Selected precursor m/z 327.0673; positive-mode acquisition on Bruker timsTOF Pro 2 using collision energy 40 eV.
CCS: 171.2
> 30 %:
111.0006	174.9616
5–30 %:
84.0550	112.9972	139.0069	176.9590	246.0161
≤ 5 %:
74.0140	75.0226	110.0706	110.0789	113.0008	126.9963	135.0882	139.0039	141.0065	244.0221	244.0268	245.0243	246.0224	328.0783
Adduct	[M+H]+
Formula	C13H15ClN4O2S
Groups	sulfonamide, benzene ring, pyrrolidine, aryl chloride
Smiles	Cn1cnnc1C1CCCN1S(=O)(=O)c1ccc(Cl)cc1
Name	3-[1-(4-chlorobenzenesulfonyl)pyrrolidin-2-yl]-4-methyl-4H-1,2,4-triazole
